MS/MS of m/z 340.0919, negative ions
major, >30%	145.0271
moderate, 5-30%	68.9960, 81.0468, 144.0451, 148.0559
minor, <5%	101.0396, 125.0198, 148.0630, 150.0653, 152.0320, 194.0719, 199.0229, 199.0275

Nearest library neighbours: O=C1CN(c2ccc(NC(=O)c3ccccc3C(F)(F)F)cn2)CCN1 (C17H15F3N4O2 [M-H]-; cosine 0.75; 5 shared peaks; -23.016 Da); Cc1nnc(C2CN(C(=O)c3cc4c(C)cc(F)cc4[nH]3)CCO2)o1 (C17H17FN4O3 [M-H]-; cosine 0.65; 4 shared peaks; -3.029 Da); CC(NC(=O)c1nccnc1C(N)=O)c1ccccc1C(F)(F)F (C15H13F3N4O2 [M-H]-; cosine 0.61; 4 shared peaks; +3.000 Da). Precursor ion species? [M-H]-. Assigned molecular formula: C15H14F3N3O3. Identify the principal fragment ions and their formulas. 148.0559 C9H7FN-; 145.0271 C7H4F3-; 144.0451 C9H6NO-; 68.9960 CF3-. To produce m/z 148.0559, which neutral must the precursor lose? C6H6F2N2O3. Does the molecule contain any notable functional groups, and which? carboxylic acid; amide; benzene ring; pyrazole; trifluoromethyl. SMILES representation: CC(NC(=O)c1c(C(=O)O)cnn1C)c1ccccc1C(F)(F)F. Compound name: 1-methyl-5-({1-[2-(trifluoromethyl)phenyl]ethyl}carbamoyl)-1H-pyrazole-4-carboxylic acid. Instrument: Bruker timsTOF Pro 2. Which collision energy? 60 eV. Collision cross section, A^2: 174.3.
